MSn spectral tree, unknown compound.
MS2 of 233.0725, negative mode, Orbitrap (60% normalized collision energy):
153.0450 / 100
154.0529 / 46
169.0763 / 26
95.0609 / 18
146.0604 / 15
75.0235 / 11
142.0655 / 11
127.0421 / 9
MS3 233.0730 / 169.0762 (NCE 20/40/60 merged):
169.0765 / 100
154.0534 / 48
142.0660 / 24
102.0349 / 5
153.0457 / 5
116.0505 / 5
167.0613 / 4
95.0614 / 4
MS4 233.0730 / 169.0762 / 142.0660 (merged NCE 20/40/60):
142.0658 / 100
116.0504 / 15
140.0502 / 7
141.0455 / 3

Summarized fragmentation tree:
C12H10FN2O2-, minus CHFO2 gives C11H9N2-, minus CHN gives C10H8N-
{"adduct": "[M-H]-", "formula": "C12H11FN2O2", "smiles": "Cc1cc(C)n(-c2ccc(C(=O)O)cc2F)n1"}
